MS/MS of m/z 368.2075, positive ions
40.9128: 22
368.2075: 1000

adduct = [M+H]+
neutral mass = 367.2008
formula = C20H25N5O2
precursor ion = C20H26N5O2+
instrument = Orbitrap ID-X
collision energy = 20% (normalized)
